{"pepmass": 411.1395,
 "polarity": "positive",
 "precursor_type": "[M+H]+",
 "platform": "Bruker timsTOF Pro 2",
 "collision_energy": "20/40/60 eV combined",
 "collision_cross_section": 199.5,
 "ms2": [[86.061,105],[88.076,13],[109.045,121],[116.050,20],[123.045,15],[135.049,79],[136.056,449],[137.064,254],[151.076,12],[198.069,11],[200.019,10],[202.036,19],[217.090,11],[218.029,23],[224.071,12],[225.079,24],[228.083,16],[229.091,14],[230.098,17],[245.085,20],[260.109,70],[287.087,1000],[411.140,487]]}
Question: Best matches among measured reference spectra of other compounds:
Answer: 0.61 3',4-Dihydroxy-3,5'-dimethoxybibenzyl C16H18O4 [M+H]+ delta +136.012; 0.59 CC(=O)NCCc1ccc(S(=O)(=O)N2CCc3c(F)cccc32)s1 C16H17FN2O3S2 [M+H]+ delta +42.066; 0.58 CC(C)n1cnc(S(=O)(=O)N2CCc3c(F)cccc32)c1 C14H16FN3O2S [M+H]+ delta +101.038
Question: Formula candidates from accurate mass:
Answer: C15H26ClF3O7 (+0.8 ppm), C19H23FN2O5S (+2.6 ppm), C9H22ClF3N10OS (-4.2 ppm), C17H27ClO9 (-5.2 ppm), C15H24F6N2S2 (+9.1 ppm); 195 CHNOPSFCl formulas within 10 ppm
Question: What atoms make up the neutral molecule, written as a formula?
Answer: C19H23FN2O5S
Question: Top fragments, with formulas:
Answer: 287.087 C12H16FN2O3S+; 260.109 C15H15FNO2+; 136.056 C8H7FN+; 109.045 C7H6F+; 86.061 C4H8NO+
Question: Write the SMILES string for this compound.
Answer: COc1ccc(OCCNc2ccc(F)c(S(=O)(=O)N3CCOCC3)c2)cc1
